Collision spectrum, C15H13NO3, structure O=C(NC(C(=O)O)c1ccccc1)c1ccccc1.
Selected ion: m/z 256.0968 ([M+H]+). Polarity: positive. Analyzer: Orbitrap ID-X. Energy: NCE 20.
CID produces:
30-100% | 105.0331
5-30% | 106.0647, 210.0913
0-5% | 135.0436
